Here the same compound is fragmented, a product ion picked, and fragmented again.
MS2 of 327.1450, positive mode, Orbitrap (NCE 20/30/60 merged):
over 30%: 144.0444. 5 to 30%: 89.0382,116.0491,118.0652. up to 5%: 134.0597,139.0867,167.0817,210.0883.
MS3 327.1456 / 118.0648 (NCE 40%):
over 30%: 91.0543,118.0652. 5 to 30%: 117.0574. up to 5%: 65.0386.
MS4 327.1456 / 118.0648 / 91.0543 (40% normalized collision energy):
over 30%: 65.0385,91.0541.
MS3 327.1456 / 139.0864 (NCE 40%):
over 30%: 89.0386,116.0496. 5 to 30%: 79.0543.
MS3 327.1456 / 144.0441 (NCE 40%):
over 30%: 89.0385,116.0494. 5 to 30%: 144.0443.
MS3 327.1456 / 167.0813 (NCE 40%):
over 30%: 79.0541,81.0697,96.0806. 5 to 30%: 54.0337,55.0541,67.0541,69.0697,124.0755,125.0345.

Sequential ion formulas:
C17H19N4O3+, minus C9H11N3O3 gives C8H8N+, minus CHN gives C7H7+
C17H19N4O3+, minus C10H8N2O2 gives C7H11N2O+
C17H19N4O3+, minus C8H13N3O2 gives C9H6NO+
C17H19N4O3+, minus C9H8N2O gives C8H11N2O2+
What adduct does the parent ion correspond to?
[M+H]+
MolecularFormula:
C17H18N4O3
Tentative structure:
O=C1NC(=O)C2(CCCCC2NC(=O)c2cc3ccccc3[nH]2)N1
